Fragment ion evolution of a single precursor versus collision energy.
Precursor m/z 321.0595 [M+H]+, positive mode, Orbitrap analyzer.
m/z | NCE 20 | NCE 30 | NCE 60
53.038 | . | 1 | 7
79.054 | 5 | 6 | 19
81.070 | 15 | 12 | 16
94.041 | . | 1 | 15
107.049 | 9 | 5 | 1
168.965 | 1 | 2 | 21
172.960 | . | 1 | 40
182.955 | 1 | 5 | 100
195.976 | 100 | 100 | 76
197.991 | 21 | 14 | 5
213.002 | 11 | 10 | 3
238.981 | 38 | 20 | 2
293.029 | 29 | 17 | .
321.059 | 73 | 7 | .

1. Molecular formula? C15H17BrN2O
2. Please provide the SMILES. CC(=NNC(=O)C1CC12CCC2)c1ccc(Br)cc1
